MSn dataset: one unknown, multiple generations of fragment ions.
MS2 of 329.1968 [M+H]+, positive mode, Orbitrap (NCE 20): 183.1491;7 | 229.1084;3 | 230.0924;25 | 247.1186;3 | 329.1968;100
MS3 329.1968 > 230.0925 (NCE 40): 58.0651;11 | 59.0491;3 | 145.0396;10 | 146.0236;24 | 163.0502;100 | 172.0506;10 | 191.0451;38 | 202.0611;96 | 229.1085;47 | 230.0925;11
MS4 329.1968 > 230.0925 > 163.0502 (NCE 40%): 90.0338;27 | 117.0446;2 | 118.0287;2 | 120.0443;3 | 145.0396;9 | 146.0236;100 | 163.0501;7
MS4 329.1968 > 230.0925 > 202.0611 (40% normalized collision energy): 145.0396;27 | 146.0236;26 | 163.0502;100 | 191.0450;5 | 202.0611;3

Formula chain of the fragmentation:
C18H25N4O2+ -(C6H13N)-> C12H12N3O2+ -(C2H4)-> C10H8N3O2+
Molecular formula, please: C18H24N4O2
Putative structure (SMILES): O=c1nc(C(=O)NCCCNC2CCCCC2)[nH]c2ccccc12
